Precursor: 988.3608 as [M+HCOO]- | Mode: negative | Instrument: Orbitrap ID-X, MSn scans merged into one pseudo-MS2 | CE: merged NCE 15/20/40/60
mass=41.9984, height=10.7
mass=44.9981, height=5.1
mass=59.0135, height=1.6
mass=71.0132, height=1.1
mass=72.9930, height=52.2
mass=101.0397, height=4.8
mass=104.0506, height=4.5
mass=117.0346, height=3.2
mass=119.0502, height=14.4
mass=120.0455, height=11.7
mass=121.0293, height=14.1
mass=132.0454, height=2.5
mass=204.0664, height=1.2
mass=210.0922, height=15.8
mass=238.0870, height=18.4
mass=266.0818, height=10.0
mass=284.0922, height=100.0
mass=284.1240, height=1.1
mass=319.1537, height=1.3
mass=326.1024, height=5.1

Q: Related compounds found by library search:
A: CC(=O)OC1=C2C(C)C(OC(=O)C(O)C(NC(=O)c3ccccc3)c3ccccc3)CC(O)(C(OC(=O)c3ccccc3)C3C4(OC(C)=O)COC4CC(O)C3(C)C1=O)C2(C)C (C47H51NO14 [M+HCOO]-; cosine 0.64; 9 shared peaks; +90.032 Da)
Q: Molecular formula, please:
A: C50H57NO17
Q: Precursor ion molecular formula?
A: C51H58NO19-
Q: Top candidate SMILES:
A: CC(=O)OC12COC1CC(OC1OCC(O)C(O)C1O)C1(C)C(=O)C(O)C3=C(C)C(OC(=O)C(O)C(NC(=O)c4ccccc4)c4ccccc4)CC(O)(C(OC(=O)c4ccccc4)C21)C3(C)C
Q: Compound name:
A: 10-Deacetyl-7-xylosyl Paclitaxel
Q: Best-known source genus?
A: Taxus
